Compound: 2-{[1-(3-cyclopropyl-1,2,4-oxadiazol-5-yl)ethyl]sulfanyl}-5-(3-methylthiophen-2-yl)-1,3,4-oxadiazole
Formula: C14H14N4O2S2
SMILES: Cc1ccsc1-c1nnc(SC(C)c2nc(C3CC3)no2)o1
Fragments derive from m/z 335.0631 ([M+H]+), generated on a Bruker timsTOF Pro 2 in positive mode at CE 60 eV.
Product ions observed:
abundant [30-100%]: 122.006 / 125.006 / 124.022 / 123.014 / 85.011 [C4H5S+] / 97.011 [C5H5S+] / 112.022
less abundant [5-30%]: 80.050 / 128.983 / 102.001 / 96.003 [C5H4S+] / 110.006 / 137.017 [C6H5N2S+] / 139.976 / 83.061 [C4H7N2+] / 140.983
CCS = 177.2
